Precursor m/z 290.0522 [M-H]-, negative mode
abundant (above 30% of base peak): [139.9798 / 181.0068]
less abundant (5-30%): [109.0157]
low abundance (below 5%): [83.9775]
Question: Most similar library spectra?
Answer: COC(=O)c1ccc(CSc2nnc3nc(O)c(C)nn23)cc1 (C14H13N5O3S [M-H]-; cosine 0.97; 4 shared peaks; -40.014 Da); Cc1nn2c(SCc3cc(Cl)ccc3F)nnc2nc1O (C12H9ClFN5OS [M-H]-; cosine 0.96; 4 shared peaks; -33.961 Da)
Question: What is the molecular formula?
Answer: C12H10FN5OS
Question: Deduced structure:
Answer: Cc1nn2c(SCc3cccc(F)c3)nnc2nc1O
Question: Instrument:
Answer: Bruker timsTOF Pro 2
Question: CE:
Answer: 40 eV
Question: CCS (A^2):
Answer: 164.2
